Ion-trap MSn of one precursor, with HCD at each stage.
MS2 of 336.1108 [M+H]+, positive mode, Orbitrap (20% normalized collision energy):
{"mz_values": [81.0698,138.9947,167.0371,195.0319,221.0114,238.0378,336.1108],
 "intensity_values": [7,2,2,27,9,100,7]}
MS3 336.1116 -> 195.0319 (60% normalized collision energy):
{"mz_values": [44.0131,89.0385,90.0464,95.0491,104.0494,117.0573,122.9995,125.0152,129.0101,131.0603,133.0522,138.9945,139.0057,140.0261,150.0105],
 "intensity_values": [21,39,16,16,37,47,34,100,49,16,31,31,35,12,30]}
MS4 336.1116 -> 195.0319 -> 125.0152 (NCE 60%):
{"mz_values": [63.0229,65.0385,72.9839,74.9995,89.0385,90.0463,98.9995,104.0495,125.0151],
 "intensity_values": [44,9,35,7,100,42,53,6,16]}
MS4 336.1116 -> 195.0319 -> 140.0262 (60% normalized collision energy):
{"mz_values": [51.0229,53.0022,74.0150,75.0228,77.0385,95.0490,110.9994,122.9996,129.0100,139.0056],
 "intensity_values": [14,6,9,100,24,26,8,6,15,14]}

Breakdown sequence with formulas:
C16H19ClN3O3+ -(C7H11NO2)-> C9H8ClN2O+ -(C2HNO)-> C7H7ClN+
1. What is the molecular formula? C16H18ClN3O3
2. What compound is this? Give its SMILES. O=C(Nc1cc(-c2cccc(Cl)c2)on1)NC1CCC(O)CC1
